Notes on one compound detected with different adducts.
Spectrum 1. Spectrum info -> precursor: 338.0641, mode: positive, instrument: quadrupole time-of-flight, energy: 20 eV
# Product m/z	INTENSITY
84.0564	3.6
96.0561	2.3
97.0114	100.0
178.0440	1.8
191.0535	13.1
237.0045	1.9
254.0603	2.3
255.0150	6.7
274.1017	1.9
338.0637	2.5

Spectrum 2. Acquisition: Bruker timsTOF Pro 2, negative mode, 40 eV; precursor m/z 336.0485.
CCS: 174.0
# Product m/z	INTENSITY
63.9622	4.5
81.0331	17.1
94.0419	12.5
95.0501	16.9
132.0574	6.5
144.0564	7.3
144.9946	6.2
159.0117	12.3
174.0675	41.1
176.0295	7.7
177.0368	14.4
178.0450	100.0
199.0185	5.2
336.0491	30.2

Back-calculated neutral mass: 337.0568 from 338.0641 as [M+H]+, 337.0558 from 336.0485 as [M-H]-.
{"formula": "C14H15N3O3S2", "fragments": "from the [M+H]+ precursor, 97.0114 C5H5S+; 84.0564 C3H6N3+", "smiles": "Cc1cc(S(=O)(=O)Nc2ccnn2Cc2ccsc2)c(C)o1"}
